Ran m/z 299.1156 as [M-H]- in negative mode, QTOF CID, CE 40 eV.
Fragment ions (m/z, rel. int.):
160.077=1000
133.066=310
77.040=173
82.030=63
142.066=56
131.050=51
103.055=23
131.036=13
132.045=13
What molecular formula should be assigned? C15H16N4O3. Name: 4-{cyclopropyl[(1-methyl-1H-1,2,3-triazol-4-yl)methyl]carbamoyl}benzoic acid. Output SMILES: Cn1cc(CN(C(=O)c2ccc(C(=O)O)cc2)C2CC2)nn1.
